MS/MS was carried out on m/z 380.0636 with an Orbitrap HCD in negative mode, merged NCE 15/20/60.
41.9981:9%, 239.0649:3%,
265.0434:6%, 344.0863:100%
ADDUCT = [M+Cl]-
CANDIDATE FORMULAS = C14H14F3N3O4 (+1.6 ppm), C20H15N3OS (+1.8 ppm), C10H16FN9S2 (-3.5 ppm); 44 CHNOPSFCl formulas within 5 ppm
FORMULA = C20H15N3OS
SMILES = Cc1ccc2nc(-c3ccc(NC(=O)c4cccnc4)cc3)sc2c1
